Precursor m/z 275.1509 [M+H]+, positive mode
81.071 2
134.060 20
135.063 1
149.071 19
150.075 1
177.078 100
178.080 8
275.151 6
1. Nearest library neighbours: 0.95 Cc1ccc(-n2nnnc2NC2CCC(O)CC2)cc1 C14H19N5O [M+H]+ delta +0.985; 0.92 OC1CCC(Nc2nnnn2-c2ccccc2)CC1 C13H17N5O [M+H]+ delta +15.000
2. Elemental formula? C14H18N4O2
3. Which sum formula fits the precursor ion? C14H19N4O2+
4. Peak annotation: 177.078 C8H9N4O+
5. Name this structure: 2-[5-(3-methoxyphenyl)-2H-1,2,3,4-tetrazol-2-yl]cyclohexan-1-ol
6. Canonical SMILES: COc1cccc(-c2nnn(C3CCCCC3O)n2)c1
7. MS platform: Bruker timsTOF Pro 2
8. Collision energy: 20 eV
9. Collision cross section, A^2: 167.3
